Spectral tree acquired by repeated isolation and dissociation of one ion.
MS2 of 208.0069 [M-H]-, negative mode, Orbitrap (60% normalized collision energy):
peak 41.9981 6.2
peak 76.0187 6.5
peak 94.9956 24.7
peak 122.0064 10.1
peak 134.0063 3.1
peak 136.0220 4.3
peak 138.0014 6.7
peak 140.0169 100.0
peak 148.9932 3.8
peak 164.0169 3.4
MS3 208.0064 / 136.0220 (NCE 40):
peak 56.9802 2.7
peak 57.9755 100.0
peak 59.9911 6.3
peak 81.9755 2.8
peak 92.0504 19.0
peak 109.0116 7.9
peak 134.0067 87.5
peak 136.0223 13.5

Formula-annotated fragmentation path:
C9H6NO3S-, minus C2O3 gives C7H6NS-
formula	C9H7NO3S
smiles	O=C1CSc2cc(C(=O)O)ccc2N1
